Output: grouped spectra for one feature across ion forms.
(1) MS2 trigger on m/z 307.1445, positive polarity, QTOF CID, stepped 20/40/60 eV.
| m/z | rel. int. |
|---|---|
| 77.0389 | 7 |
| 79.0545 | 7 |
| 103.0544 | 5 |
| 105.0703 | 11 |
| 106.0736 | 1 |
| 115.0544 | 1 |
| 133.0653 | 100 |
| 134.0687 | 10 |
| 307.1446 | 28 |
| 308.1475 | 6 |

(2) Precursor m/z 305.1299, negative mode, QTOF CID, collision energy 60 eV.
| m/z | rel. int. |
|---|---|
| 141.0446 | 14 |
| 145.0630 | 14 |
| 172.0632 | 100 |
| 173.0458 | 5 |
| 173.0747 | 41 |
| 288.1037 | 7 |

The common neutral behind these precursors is 306.1372 from 307.1445 as [M+H]+; 306.1372 from 305.1299 as [M-H]-.
FORMULA: C19H18N2O2
FRAGMENTS: from the [M-H]- precursor, 288.1037 C19H14NO2-, 172.0632 C10H8N2O-, 141.0446 C9H5N2-
SMILES: Cc1ccc2nc(CCc3ccc4c(c3)CCO4)[nH]c(=O)c2c1
